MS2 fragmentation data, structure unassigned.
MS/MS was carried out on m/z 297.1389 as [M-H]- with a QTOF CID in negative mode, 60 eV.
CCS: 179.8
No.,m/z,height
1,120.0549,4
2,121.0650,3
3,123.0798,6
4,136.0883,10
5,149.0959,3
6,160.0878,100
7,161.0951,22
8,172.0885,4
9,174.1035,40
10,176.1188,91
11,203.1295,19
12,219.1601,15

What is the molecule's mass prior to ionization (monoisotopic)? 298.1463
Proposed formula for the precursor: C13H21N4O2S-
Assign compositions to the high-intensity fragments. 219.1601 C12H19N4-; 203.1295 C11H15N4-; 176.1188 C10H14N3-; 174.1035 C10H12N3-; 172.0885 C10H10N3-; 160.0878 C9H10N3-; 136.0883 C7H10N3-; 120.0549 C6H6N3-
Can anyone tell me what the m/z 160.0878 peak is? C9H10N3-
Which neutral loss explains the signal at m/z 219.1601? CH2O2S
Molecular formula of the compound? C13H22N4O2S
How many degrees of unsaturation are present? 5
Detected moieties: sulfonamide; pyrrolidine
Compound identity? rac-5-[(3R,4R)-4-cyclopropyl-1-methanesulfonylpyrrolidin-3-yl]-3-(propan-2-yl)-1H-1,2,4-triazole
Which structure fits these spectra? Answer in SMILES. CC(C)c1n[nH]c(C2CN(S(C)(=O)=O)CC2C2CC2)n1
